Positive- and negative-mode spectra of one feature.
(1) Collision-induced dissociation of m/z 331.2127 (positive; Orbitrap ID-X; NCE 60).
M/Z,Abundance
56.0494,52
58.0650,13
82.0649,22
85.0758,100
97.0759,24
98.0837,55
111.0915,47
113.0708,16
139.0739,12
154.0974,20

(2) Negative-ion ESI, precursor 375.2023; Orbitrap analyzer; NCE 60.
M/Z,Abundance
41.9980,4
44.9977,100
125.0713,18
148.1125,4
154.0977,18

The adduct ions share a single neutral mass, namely 330.2054 from 331.2127 as [M+H]+, 330.2041 from 375.2023 as [M+HCOO]-.
Formula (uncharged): C18H26N4O2. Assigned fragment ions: from the [M+HCOO]- precursor, 154.0977 C7H12N3O-, 148.1125 C10H14N-, 125.0713 C6H9N2O-, 41.9980 CNO-. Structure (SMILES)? CC(C)(C)c1ccc(NC(=O)N2CC(N3CCNC(=O)C3)C2)cc1. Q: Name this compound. N-(4-Tert-butylphenyl)-3-(3-oxopiperazin-1-yl)azetidine-1-carboxamide.
